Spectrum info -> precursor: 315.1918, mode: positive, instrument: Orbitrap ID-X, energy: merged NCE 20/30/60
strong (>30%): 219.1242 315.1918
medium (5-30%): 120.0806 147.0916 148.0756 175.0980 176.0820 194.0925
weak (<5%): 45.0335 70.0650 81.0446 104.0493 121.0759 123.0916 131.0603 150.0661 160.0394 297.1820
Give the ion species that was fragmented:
[M+H]+
Provide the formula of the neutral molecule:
C16H22N6O
What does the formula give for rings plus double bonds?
9
Give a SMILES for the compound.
c1c(C)nn(CCNC(=O)c2ccc(N3CCCC3)nn2)c1C
